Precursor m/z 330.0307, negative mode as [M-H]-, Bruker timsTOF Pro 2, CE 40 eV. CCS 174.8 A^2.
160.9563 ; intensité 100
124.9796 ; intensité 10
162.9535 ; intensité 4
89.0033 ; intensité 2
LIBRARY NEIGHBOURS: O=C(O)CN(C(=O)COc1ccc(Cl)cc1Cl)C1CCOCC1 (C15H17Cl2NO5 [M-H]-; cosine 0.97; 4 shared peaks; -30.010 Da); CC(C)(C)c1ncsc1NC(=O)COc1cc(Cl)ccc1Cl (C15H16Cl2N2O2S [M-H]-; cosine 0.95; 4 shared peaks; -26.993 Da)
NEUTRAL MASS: 331.0378
FORMULA: C14H15Cl2NO4
GROUPS: carboxylic acid, amide, benzene ring, piperidine, aryl chloride
SMILES: O=C(O)C1CCCCN1C(=O)COc1cc(Cl)cc(Cl)c1
